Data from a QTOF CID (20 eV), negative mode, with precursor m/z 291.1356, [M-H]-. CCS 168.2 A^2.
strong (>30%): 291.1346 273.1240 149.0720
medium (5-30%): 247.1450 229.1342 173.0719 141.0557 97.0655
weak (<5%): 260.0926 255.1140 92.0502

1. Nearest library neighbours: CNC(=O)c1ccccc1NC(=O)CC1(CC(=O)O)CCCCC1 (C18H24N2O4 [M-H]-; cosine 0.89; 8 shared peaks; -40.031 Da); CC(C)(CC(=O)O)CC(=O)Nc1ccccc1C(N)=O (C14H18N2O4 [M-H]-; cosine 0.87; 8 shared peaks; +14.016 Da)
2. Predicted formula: C15H20N2O4
3. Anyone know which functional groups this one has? carboxylic acid, amide, benzene ring
4. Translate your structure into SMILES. c1ccc(NC(=O)CC(C)(C)CC(=O)O)c(C(=O)NC)c1
